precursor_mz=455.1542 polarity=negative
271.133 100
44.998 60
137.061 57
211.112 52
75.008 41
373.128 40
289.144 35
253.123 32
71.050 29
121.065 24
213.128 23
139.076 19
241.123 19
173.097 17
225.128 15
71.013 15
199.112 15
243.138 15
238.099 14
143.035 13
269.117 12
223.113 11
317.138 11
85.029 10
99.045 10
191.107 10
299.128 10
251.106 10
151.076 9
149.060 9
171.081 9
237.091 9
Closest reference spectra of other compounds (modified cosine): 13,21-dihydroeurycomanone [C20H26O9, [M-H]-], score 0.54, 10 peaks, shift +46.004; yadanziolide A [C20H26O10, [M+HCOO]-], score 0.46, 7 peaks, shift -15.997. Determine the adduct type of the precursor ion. [M+HCOO]-. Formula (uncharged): C20H26O9. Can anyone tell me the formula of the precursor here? C21H27O11-. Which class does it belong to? Terpene lactones. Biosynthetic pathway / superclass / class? Terpenoids > Triterpenoids > Quassinoids. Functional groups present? lactone, ketone, alcohol. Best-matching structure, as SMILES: CC1=CC(=O)C(O)C2(C)C1CC1OC(=O)C(O)C3(O)C4(C)OCC13C2C(O)C4O. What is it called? Bruceine D. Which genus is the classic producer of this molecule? Brucea. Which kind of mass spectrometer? Orbitrap ID-X. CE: 60% (normalized).
